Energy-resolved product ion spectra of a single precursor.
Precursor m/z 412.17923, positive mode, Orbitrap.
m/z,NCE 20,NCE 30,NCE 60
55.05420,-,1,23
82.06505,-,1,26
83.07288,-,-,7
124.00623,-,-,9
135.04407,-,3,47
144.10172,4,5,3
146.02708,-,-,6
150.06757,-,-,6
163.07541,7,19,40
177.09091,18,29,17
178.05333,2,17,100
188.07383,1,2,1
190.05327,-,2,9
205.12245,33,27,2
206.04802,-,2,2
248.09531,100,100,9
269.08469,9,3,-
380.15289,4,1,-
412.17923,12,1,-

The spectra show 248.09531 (C10H18NO4S+) as the strongest signal at low energy, with 178.05333 (C6H12NO3S+) taking its place at high energy.
1. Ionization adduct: [M+H]+
2. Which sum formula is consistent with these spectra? C20H29NO6S
3. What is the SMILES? COC(=O)C1CCN(S(=O)(=O)CCCOc2cccc3c2OC(C)(C)C3)CC1
